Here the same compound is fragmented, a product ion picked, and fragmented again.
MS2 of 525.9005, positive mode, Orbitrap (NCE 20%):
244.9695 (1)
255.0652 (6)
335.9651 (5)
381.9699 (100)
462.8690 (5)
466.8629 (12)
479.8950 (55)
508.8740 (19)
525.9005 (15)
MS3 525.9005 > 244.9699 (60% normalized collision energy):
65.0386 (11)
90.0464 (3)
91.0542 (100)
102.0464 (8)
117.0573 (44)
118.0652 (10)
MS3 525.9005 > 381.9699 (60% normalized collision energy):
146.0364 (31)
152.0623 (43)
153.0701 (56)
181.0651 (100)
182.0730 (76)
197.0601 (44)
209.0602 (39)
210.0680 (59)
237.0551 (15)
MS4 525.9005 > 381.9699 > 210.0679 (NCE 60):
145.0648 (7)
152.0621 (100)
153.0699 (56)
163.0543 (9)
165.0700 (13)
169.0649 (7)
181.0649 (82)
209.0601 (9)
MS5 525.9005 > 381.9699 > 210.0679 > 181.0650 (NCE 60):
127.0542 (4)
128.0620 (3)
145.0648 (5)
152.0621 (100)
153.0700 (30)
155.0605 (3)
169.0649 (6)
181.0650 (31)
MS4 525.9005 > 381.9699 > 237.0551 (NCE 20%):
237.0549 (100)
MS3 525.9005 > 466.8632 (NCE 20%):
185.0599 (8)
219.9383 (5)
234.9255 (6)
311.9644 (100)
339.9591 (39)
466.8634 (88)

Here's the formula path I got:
C15H14I2NO4+ -(C7H6IO4)-> C8H8IN+
C15H14I2NO4+ -(H3IN)-> C15H11IO4+
C15H14I2NO4+ -(C2H5NO)-> C13H9I2O3+
Adduct: [M+H]+
Formula: C15H13I2NO4
Class: Amino acids, peptides, and analogues
Name: 3,3'-Diiodo-L-thyronine
Smiles: NC(Cc1ccc(Oc2ccc(O)c(I)c2)c(I)c1)C(=O)O
Main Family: Hominidae
